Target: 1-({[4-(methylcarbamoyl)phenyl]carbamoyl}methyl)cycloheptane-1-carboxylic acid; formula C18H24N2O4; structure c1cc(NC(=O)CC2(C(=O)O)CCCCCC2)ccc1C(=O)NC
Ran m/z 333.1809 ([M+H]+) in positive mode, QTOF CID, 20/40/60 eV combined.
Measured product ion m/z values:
**big peaks, over 30%** 95.086 [C7H11+], 120.045 [C7H6NO+], 151.088 [C8H11N2O+], 287.176 [C17H23N2O2+], 315.171 [C18H23N2O3+], 333.182 [C18H25N2O4+]
**mid-size peaks, 5 to 30%** 92.051 [C6H6N+], 94.066 [C6H8N+], 121.077 [C7H9N2+], 146.024 [C8H4NO2+], 177.067 [C9H9N2O2+], 193.098 [C10H13N2O2+]
